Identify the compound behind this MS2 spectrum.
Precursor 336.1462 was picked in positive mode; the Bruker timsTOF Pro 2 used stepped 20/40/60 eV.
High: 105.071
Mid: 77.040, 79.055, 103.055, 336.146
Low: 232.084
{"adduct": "[M+H]+", "neutral_mass": "335.1382", "precursor_ion": "C18H18N5O2+", "fragments": "105.071 C8H9+; 79.055 C6H7+; 77.040 C6H5+", "diagnostic_ions": "77.040 = phenyl", "formula": "C18H17N5O2", "rdbe": "13", "groups": "amide; aniline nitrogen; benzene ring; pyridine", "smiles": "O=c1c(NC(=O)c2nccnc2N)cccn1Cc1ccc(C)cc1"}
